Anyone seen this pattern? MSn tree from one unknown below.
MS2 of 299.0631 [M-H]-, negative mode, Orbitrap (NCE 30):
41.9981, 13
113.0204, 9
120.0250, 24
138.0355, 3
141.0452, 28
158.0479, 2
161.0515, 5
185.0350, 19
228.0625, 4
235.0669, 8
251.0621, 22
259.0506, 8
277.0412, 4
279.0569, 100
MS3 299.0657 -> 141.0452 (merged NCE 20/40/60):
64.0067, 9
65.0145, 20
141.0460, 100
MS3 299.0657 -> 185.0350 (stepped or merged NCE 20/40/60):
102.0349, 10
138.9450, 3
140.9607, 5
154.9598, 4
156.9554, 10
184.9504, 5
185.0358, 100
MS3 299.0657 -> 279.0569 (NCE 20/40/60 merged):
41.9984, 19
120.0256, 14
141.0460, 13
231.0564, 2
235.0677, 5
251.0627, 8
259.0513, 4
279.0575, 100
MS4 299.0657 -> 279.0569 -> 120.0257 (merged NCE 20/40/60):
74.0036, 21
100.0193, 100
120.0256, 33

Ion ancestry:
C16H9F2N2O2- -(C7H4F2O2)-> C9H5N2-
C16H9F2N2O2- -(C6H4F2)-> C10H5N2O2-
C16H9F2N2O2- -(FH)-> C16H8FN2O2- -(C9H5NO2)-> C7H3FN-
{"formula": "C16H10F2N2O2", "smiles": "O=C(Nc1nc(-c2ccccc2)co1)c1ccc(F)cc1F"}
